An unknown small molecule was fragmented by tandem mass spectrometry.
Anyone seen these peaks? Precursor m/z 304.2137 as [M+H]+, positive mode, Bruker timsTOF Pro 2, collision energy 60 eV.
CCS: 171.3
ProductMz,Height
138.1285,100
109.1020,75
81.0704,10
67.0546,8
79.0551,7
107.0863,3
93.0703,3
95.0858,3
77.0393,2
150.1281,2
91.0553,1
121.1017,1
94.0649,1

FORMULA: C16H25N5O
SMILES: O=C(C1NCCC2CCCCC21)N1CCCn2nncc2C1
